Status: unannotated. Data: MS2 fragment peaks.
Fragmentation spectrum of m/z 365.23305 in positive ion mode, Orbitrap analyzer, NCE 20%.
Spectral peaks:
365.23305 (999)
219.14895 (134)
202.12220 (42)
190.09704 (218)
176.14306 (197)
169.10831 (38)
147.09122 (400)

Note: [M+H]+ assumed; M = 365.23305 - 1.0073 = 364.2258 Da.
Only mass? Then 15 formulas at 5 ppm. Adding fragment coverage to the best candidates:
C22H28N4O -1.5 ppm, 100%
C15H25FN10 +2.8 ppm, 58%
C19H29FN4O2 -4.6 ppm, 100%
Coverage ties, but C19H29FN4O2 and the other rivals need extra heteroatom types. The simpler C22H28N4O is right (-1.5 ppm; RDBE 11).
Which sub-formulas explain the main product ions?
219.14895 C13H19N2O+, loss of C9H10N2
202.12220 C13H16NO+, loss of C9H13N3
190.09704 C10H12N3O+, loss of C12H17N
176.14306 C12H18N+, loss of C10H11N3O
147.09122 C9H11N2+, loss of C13H18N2O
Fragmentation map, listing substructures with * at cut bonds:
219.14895 *NC(=O)N1CCCC1Cc1ccc(C)cc1
202.12220 *C(=O)N1CCCC1Cc1ccc(C)cc1
190.09704 *C(=O)NC1CCCc2nc(C)ncc21
176.14306 *N1CCCC1Cc1ccc(C)cc1
The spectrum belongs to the C22H28N4O compound Cc1ccc(CC2CCCN2C(=O)NC2CCCc3nc(C)ncc32)cc1.
